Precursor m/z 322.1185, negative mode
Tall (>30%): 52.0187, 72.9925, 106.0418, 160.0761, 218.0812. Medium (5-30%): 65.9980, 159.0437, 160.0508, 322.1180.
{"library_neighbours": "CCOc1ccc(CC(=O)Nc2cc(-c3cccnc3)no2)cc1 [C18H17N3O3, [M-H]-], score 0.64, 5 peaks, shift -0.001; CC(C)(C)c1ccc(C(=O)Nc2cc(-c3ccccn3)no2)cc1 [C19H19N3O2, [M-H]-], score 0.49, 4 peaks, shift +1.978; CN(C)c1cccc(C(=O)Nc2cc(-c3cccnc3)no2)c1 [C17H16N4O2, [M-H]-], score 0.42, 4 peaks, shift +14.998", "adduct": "[M-H]-", "neutral_mass": "323.1270", "candidate_formulas": "C13H26ClN3S2 (+0.3 ppm), C11H14FN9O2 (+1.0 ppm), C18H17N3O3 (-3.8 ppm); 21 CHNOPSFCl formulas within 5 ppm", "formula": "C18H17N3O3", "fragments": "160.0761 C10H10NO-; 160.0508 C8H6N3O-; 159.0437 C8H5N3O-; 65.9980 C3NO-; 52.0187 C3H2N-", "smiles": "COc1ccccc1CCC(=O)Nc1cc(-c2cccnc2)no1", "name": "3-(2-METHOXYPHENYL)-N-[3-(PYRIDIN-3-YL)-1,2-OXAZOL-5-YL]PROPANAMIDE", "instrument": "Orbitrap ID-X", "collision_energy": "45% (normalized)"}
